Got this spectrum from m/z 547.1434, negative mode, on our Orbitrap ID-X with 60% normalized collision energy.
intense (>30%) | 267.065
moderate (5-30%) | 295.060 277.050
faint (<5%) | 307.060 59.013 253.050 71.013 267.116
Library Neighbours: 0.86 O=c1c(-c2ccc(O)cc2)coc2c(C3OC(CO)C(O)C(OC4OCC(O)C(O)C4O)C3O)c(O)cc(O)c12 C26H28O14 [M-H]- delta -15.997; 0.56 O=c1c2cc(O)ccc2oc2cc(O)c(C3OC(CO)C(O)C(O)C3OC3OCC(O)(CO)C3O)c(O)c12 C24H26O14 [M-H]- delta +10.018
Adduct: [M-H]-
Candidate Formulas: C16H25N10O10P (+2.6 ppm), C20H26F6N4O5S (-3.9 ppm), C26H28O13 (-4.2 ppm), C21H30F5N2O5PS (-4.8 ppm); 334 CHNOPSFCl formulas within 5 ppm
Formula: C26H28O13
Fragments: 307.060 C18H11O5-; 295.060 C17H11O5-; 277.050 C17H9O4-; 267.065 C16H11O4-
Rdbe: 13
Class: Phenylpropanoids and polyketides > Isoflavonoids
Np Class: Shikimates and Phenylpropanoids > Isoflavonoids
Name: Puerarin 6''-O-xyloside
Smiles: O=c1c(-c2ccc(O)cc2)coc2c(C3OC(COC4OCC(O)C(O)C4O)C(O)C(O)C3O)c(O)ccc12
